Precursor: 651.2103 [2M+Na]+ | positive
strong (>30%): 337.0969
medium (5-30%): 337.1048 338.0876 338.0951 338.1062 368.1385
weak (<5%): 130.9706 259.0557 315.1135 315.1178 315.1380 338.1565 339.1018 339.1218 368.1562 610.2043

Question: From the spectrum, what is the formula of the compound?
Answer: C17H18N2O2S
Question: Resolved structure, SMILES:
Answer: c1cc(C(=O)NC2CC2)cc(NC(=O)c2sccc2C)c1C
Question: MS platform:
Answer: Bruker timsTOF Pro 2
Question: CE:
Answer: stepped 20/40/60 eV
Question: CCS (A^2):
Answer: 250.7
